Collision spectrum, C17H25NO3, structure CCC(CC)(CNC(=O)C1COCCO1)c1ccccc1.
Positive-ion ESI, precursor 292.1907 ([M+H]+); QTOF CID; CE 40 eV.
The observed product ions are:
	91.055 = 100
	105.071 = 40
	87.045 = 16
	119.087 = 3
	77.039 = 3
	103.055 = 2
	79.055 = 2
CCS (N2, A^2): 167.9
